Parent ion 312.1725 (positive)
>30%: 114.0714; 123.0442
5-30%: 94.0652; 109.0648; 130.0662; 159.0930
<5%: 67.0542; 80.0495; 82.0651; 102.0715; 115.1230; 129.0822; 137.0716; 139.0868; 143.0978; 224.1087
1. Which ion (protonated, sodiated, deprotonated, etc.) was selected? [M+H]+
2. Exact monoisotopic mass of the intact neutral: 311.1645
3. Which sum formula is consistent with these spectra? C15H22FN3O3
4. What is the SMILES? Cc1cc(C)c(C(=O)N(C)CC2CC(F)CN2CC(N)=O)o1
5. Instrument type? Bruker timsTOF Pro 2
6. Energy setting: 40 eV
7. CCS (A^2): 170.5
